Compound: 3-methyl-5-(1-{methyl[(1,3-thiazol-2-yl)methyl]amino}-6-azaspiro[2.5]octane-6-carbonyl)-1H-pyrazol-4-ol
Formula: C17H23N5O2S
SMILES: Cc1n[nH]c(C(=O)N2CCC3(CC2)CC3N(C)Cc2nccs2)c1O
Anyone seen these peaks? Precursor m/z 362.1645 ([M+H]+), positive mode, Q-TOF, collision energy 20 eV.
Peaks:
110.097, 0.25 C7H12N+
141.049, 0.12 C6H9N2S+
142.061, 0.05 C5H8N3O2+
154.062, 0.06 C6H8N3O2+
234.124, 0.70 C12H16N3O2+
238.138, 0.19 C12H20N3S+
277.166, 0.40 C14H21N4O2+
362.165, 1.00 C17H24N5O2S+
Ion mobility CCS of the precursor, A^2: 179.6
